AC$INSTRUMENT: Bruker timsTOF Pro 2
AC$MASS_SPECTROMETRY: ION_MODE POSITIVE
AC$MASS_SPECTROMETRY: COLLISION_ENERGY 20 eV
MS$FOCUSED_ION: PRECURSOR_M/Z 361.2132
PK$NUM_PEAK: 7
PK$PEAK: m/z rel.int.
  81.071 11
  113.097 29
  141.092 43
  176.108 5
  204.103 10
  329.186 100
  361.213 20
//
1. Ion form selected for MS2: [M+H]+
2. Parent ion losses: CH4O (methanol) to 329.186
3. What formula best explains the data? C20H28N2O4
4. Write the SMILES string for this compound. COCCC1(C(=O)NCc2cccc(NC(=O)C3CCCO3)c2)CCC1
5. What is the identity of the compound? N-[3-({[1-(2-methoxyethyl)cyclobutyl]formamido}methyl)phenyl]oxolane-2-carboxamide
